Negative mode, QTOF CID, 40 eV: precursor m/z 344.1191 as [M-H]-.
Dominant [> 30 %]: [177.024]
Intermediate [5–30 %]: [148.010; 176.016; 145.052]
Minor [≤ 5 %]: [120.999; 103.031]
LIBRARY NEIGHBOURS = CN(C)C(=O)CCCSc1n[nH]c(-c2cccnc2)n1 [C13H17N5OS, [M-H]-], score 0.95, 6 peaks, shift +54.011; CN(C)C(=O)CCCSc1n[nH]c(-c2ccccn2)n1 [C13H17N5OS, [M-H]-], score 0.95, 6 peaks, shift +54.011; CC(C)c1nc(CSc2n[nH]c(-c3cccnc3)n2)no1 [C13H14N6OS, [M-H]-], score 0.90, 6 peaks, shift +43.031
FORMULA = C16H19N5O2S
FRAGMENTS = 177.024 C7H5N4S-; 145.052 C7H5N4-
SMILES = c1ccc(-c2nc(SC3CCN(C4CCOCC4)C3=O)n[nH]2)nc1
NAME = 1-(oxan-4-yl)-3-{[5-(pyridin-2-yl)-1H-1,2,4-triazol-3-yl]sulfanyl}pyrrolidin-2-one
